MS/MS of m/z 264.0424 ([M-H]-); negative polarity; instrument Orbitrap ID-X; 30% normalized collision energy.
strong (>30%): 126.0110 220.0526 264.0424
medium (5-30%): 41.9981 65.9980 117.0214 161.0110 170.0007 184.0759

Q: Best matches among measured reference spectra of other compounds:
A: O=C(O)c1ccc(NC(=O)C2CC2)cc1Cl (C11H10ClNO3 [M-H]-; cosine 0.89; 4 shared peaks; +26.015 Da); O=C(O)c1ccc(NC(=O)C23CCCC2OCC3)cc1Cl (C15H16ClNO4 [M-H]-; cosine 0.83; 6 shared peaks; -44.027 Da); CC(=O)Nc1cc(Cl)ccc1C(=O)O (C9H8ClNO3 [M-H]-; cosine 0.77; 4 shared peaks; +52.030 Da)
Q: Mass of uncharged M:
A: 265.0506
Q: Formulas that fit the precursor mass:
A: C7H13ClN5O2P (+0.5 ppm), C13H12ClNO3 (-3.4 ppm), C6H11F4N3O2S (-4.3 ppm); 14 CHNOPSFCl formulas within 5 ppm
Q: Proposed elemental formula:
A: C13H12ClNO3
Q: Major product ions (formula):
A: 220.0526 C12H11ClNO-; 184.0759 C12H10NO-; 170.0007 C7H5ClNO2-; 161.0110 C8H3NO3-; 126.0110 C6H5ClN-; 117.0214 C7H3NO-; 41.9981 CNO-
Q: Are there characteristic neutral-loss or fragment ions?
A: 41.9981 = cyanate
Q: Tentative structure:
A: O=C(O)c1ccc(NC(=O)C2CC=CC2)cc1Cl
